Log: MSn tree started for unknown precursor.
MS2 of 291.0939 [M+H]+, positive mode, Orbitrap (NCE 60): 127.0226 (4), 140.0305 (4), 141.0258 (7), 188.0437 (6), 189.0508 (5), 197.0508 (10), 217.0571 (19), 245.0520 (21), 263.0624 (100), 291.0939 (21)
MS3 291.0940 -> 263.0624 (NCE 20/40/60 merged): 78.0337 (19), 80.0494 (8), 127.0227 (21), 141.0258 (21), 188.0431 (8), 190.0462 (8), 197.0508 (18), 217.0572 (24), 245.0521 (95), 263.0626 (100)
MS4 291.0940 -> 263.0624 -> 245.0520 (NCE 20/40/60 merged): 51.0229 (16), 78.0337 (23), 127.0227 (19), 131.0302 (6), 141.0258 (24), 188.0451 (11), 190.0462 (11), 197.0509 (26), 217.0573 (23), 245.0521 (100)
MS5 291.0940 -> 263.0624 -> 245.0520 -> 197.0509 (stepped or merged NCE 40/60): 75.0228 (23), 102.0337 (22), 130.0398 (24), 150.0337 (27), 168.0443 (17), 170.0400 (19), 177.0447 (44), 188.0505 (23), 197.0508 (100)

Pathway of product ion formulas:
C15H13F2N2O2+ -(C2H4)-> C13H9F2N2O2+ -(H2O)-> C13H7F2N2O+ -(CHFO)-> C12H6FN2+
1. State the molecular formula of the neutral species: C15H12F2N2O2
2. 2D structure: O=C(O)c1nn(-c2ccc(F)cc2F)c2c1C1CCC2C1
